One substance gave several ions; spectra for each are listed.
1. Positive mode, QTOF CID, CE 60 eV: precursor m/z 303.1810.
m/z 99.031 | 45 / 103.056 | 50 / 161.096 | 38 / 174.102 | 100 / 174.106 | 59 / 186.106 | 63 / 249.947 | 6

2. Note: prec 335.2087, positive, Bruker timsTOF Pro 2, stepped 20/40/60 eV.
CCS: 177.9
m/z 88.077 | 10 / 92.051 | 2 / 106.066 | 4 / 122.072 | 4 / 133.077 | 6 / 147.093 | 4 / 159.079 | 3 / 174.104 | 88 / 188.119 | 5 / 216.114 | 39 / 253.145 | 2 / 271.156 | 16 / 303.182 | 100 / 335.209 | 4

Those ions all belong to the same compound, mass 334.1999 from 303.1810 as [M+H-CH3OH]+; 334.2014 from 335.2087 as [M+H]+.
Formula: C17H26N4O3
Fragments: from the [M+H-CH3OH]+ precursor, 174.102 C10H12N3+
Name: N-(1,1-dimethoxypropan-2-yl)-3-{2,5,7-trimethylpyrazolo[1,5-a]pyrimidin-6-yl}propanamide
Smiles: CC(NC(=O)CCc1c(C)nc2cc(C)nn2c1C)C(OC)OC
